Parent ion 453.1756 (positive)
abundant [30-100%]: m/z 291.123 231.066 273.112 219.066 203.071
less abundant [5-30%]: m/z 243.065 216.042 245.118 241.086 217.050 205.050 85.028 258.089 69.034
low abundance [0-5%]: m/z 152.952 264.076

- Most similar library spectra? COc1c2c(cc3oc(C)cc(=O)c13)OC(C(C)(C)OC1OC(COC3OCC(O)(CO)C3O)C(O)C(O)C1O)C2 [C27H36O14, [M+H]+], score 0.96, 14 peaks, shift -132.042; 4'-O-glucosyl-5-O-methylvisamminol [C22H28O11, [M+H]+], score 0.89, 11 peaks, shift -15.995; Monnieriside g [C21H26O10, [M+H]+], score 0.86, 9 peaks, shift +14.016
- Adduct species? [M+H]+
- Which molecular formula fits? C22H28O10
- Exercise: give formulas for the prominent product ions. 291.123 C16H19O5+; 273.112 C16H17O4+; 231.066 C13H11O4+
- Pathway/superclass/class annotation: Polyketides / Chromanes
- What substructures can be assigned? alcohol; methoxy; glycoside; benzene ring
- Structure, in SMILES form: COc1c2c(cc3oc(C)cc(=O)c13)OC(C(C)(C)OC1OC(CO)C(O)C(O)C1O)C2
- Record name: 5-O-Methylvisammioside
- Source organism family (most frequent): Apiaceae
- Which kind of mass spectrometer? Orbitrap ID-X
- Which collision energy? NCE 45%
